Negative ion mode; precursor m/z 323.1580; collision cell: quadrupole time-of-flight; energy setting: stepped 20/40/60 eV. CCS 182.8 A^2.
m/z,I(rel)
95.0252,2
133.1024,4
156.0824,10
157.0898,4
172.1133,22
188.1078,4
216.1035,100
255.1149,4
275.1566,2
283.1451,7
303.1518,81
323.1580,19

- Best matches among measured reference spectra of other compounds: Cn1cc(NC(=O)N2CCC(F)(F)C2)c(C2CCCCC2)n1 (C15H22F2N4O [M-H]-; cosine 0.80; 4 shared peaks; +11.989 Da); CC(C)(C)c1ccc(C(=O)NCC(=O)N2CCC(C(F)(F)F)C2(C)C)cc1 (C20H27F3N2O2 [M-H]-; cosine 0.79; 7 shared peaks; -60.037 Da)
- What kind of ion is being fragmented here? [M-H]-
- Neutral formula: C17H22F2N2O2
- Annotated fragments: 303.1518 C17H20FN2O2-; 283.1451 C17H19N2O2-; 255.1149 C15H15N2O2-; 216.1035 C13H14NO2-; 188.1078 C12H14NO-; 172.1133 C12H14N-; 156.0824 C11H10N-; 133.1024 C10H13-
- Characteristic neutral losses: FH (hydrogen fluoride) to 303.1518
- Detected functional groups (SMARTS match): amide; benzene ring
- Give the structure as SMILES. CC(C)(C)c1ccc(C(=O)NCC(=O)N2CCC2C(F)F)cc1
